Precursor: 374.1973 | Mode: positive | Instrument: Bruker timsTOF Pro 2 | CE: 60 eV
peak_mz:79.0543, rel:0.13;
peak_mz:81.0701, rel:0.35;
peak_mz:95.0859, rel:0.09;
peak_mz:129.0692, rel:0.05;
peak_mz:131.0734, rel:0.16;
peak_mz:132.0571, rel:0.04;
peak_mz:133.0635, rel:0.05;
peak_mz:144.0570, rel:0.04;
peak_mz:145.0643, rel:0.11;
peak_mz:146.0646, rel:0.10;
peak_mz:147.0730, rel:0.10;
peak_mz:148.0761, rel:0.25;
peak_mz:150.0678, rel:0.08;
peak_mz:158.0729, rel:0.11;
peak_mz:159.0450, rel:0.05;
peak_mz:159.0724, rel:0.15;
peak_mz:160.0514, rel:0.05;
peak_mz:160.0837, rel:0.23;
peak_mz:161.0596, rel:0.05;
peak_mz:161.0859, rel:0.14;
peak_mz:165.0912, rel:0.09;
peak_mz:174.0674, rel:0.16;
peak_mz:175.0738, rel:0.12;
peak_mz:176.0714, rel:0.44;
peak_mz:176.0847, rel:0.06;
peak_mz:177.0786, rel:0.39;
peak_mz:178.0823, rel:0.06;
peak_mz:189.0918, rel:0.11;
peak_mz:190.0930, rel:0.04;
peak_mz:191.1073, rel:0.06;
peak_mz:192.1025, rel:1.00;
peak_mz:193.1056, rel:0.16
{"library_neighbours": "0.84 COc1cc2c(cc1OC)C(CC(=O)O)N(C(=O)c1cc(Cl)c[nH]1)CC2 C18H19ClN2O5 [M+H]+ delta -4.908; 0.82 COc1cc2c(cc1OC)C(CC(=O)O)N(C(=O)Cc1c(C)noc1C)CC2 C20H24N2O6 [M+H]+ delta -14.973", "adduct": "[M+H]+", "neutral_mass": "373.1889", "formula": "C21H27NO5", "rdbe": "9", "smiles": "COc1cc2c(cc1OC)C(CC(=O)O)N(C(=O)CC1C=CCCC1)CC2"}
